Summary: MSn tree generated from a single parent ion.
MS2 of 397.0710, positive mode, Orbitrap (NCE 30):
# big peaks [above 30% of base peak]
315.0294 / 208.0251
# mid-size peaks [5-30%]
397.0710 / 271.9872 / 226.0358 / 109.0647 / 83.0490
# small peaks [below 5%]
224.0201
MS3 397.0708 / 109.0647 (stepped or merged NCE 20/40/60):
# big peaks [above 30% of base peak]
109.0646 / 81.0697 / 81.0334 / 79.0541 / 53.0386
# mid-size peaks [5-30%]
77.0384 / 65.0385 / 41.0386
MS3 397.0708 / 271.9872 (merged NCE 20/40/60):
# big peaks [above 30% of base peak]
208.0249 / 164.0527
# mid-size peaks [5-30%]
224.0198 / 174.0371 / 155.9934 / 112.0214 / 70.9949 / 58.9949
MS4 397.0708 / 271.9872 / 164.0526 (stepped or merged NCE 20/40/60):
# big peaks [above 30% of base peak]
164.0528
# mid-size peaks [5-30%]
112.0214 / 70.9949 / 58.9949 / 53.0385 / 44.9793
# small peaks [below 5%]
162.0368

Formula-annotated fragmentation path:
C17H21N2O3S3+, minus C10H12N2O2S3 gives C7H9O+
C17H21N2O3S3+, minus C7H11NO gives C10H10NO2S3+
1. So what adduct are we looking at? [M+H]+
2. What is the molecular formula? C17H20N2O3S3
3. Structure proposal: Cc1nc(-c2cc(S(=O)(=O)NC(C)Cc3ccco3)c(C)s2)sc1C
